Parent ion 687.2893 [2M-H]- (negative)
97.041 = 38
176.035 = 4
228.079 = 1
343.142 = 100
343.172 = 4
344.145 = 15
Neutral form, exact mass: 344.1485. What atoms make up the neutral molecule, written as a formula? C17H20N4O4. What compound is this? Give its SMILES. Cc1ccc(NC(=O)c2c[nH]c(=O)n2C)cc1C(=O)N1CCOCC1. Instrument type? Bruker timsTOF Pro 2. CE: 60 eV. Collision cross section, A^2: 262.6.
